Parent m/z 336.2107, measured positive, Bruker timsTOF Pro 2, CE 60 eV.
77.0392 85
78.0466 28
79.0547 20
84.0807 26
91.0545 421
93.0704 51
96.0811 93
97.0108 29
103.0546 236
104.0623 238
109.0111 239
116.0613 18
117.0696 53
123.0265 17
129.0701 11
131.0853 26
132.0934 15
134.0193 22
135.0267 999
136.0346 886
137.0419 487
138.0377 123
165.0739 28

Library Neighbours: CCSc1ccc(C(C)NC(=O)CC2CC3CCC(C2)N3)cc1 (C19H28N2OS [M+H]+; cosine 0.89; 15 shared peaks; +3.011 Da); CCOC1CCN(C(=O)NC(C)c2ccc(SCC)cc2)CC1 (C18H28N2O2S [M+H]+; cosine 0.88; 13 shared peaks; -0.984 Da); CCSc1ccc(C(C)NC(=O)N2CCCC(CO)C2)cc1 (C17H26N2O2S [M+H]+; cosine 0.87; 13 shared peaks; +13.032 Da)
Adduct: [M+H]+
Neutral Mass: 335.2031
Formula: C18H29N3OS
Rdbe: 6
Smiles: CCSc1ccccc1C(C)NC1CCN(CC(=O)NC)CC1
